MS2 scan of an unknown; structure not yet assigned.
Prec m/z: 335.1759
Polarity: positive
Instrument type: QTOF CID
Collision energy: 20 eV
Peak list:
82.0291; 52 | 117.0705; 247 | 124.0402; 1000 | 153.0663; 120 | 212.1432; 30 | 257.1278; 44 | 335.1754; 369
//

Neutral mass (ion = [M+H]+): 335.1759 - 1.0073 = 334.1686 Da.
39 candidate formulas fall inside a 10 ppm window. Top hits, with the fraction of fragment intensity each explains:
C12H24FN6O2P +1.2 ppm, 100%
C21H22N2O2 +1.5 ppm, 100%
C18H23FN2O3 -1.9 ppm, 100%
C11H20F2N8O2 +2.7 ppm, 100%
C18H26N2O2S -8.6 ppm, 100%
Rather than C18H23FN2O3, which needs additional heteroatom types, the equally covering C21H22N2O2 is selected (+1.5 ppm, RDBE 12).
Main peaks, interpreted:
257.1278 C15H17N2O2+, loss of benzene (C6H6)
153.0663 C7H9N2O2+, loss of C14H14
124.0402 C6H6NO2+, loss of C15H17N
117.0705 C9H9+, loss of C12H14N2O2
82.0291 C4H4NO+, loss of C17H19NO
Substructures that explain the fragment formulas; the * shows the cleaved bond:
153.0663 *CNC(=O)c1c(C)noc1C
124.0402 *C(=O)c1c(C)noc1C
Correct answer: Cc1noc(C)c1C(=O)NCCC(c1ccccc1)c1ccccc1 with formula C21H22N2O2
